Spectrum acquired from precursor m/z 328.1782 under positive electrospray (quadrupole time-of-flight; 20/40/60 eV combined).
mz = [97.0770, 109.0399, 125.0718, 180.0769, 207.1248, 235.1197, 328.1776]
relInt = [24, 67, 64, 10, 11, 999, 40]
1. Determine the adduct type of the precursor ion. [M+H]+
2. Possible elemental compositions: C15H26N3O3P (-0.8 ppm), C17H21N5O2 (+4.3 ppm), C13H27ClFN3O3 (-4.8 ppm), C9H25N7O4S (+6.3 ppm), C16H25NO6 (+8.4 ppm); 28 CHNOPSFCl formulas within 10 ppm
3. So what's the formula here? C17H21N5O2
4. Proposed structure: O=C(c1nc(C2CC2)no1)N1CCN(CCc2ccncc2)CC1
